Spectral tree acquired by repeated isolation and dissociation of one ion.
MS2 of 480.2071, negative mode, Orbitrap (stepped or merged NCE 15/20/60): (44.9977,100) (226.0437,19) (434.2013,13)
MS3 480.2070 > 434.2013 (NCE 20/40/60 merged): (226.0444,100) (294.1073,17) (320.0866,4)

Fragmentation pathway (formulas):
C25H30N5O3S- -(CH2O2)-> C24H28N5OS-
Q: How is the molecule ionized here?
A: [M+HCOO]-
Q: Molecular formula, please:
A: C24H29N5OS
Q: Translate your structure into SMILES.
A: CN1CCC(NC(=O)C2CCN(c3nc4ccc(-c5ccccc5)nc4s3)CC2)CC1
Q: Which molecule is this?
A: N-(1-METHYLPIPERIDIN-4-YL)-1-{5-PHENYL-[1,3]THIAZOLO[5,4-B]PYRIDIN-2-YL}PIPERIDINE-4-CARBOXAMIDE
